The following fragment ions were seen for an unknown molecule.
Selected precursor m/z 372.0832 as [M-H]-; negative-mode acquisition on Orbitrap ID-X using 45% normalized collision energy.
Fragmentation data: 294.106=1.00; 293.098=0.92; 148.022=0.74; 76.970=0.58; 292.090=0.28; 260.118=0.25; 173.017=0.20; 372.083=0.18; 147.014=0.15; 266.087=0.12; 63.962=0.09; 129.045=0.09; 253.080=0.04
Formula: C18H19N3O2S2
Smiles: CCCc1cc(-c2nc(-c3ccc(NS(C)(=O)=O)cc3)cs2)ccn1
